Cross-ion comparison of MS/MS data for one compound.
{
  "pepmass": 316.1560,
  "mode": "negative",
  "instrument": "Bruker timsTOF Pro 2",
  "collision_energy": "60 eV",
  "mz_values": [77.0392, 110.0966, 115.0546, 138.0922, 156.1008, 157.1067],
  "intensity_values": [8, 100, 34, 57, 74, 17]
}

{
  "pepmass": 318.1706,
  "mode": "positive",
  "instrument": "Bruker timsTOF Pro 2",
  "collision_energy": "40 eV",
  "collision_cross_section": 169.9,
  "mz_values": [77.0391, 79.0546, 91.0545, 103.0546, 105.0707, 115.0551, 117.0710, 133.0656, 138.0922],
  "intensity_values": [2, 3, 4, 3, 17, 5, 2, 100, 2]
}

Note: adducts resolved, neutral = 317.1633 from 316.1560 as [M-H]-; 317.1633 from 318.1706 as [M+H]+.
1. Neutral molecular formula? C18H23NO4
2. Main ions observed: from the [M+H]+ precursor, 133.0656 C9H9O+; 115.0551 C9H7+; 105.0707 C8H9+; 91.0545 C7H7+
3. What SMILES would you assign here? O=C(O)CCC1CCCCN1C(=O)C1OCCc2ccccc21
